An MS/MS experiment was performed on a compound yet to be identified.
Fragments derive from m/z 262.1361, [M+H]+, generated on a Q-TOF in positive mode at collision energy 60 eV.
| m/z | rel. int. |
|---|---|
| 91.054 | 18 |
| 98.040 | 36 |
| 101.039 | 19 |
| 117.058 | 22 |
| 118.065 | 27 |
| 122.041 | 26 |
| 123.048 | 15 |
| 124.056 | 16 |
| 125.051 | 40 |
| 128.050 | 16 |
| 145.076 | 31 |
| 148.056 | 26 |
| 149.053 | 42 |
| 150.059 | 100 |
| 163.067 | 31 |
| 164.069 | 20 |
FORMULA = C14H16FN3O
SMILES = CCC(=O)Nc1ccc(-n2nc(C)cc2C)c(F)c1
